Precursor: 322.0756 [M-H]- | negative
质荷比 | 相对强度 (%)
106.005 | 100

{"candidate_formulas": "C18H14ClN3O (+1.0 ppm), C11H16F2N3O4P (-5.5 ppm), C21H10FN3 (-9.3 ppm); 64 CHNOPSFCl formulas within 10 ppm", "formula": "C18H14ClN3O", "fragments": "106.005 C4N3O-", "smiles": "N#Cc1nc(Cc2ccccc2)oc1NCc1ccccc1Cl", "instrument": "Bruker timsTOF Pro 2", "collision_energy": "60 eV", "ccs": "182.2"}
